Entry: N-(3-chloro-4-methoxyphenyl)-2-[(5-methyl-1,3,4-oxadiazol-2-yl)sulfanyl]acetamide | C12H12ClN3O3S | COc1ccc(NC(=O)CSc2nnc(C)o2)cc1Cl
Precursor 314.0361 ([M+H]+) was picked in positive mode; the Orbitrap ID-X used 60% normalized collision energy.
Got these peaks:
above 30% of base peak: 43.0177 [C2H3O+]; 85.0392 [C3H5N2O+]; 115.0499; 148.0389 [C8H6NO2+]; 160.0628; 162.0545 [C9H8NO2+]; 163.0624; 180.9922 [C8H4ClNO2+]; 196.0157 [C9H7ClNO2+] | 5-30%: 55.0288 [C2H3N2+]; 83.0236 [C3H3N2O+]; 91.0538 [C7H7+]; 133.0519; 135.0675; 142.0050 [C6H5ClNO+]; 168.0208 [C8H7ClNO+]
